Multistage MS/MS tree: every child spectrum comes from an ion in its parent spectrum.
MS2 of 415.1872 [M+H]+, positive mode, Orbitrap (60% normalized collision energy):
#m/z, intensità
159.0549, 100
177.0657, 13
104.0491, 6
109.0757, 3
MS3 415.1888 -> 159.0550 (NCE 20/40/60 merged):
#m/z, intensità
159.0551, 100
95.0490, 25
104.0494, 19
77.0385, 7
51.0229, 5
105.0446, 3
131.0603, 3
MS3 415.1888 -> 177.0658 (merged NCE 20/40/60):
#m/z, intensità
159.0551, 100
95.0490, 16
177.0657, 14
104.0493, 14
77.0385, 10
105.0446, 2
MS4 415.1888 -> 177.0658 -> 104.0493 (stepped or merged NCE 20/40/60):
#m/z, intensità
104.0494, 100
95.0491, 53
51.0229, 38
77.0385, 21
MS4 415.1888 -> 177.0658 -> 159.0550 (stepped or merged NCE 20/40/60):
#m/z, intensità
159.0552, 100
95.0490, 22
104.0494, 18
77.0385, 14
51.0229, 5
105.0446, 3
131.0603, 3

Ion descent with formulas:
C23H23N6O2+ -(C14H16N4O)-> C9H7N2O+
C23H23N6O2+ -(C14H14N4)-> C9H9N2O2+ -(C2H3NO2)-> C7H6N+
C23H23N6O2+ -(C14H14N4)-> C9H9N2O2+ -(H2O)-> C9H7N2O+
1. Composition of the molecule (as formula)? C23H22N6O2
2. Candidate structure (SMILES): Cc1cc(NC(=O)c2nn(C)c3ccccc23)ccc1NC(=O)c1cnc2n1CCC2
